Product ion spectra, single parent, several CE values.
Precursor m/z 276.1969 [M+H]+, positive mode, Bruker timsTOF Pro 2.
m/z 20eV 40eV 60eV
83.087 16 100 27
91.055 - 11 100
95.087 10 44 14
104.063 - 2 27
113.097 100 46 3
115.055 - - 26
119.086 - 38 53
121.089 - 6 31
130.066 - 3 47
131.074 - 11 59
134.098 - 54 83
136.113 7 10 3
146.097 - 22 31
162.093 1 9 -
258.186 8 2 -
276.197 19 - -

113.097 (C7H13O+) is most intense at low collision energy but is overtaken by 91.055 (C7H7+) at high collision energy.
Which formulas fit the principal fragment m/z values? 146.097 C10H12N+; 134.098 C9H12N+; 131.074 C9H9N+; 130.066 C9H8N+; 121.089 C8H11N+; 119.086 C9H11+; 115.055 C9H7+; 113.097 C7H13O+. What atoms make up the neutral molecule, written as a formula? C17H25NO2. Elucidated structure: Cc1cc(C)c(NC(=O)C2OCCC2C(C)C)c(C)c1.
